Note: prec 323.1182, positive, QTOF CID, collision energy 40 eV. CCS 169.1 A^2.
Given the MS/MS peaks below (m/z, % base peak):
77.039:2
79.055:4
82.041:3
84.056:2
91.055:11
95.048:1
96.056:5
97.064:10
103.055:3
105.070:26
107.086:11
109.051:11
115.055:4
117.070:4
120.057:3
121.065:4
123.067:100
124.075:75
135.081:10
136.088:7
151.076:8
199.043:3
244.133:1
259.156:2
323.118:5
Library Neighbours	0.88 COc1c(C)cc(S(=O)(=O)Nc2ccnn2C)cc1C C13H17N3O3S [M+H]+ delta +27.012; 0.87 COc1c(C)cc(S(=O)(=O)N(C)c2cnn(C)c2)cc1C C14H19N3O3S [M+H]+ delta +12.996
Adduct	[M+H]+
Neutral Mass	322.1100
Formula	C14H18N4O3S
Precursor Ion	C14H19N4O3S+
Smiles	Cc1c(S(=O)(=O)N2CCCn3ncnc32)ccc(OC)c1C
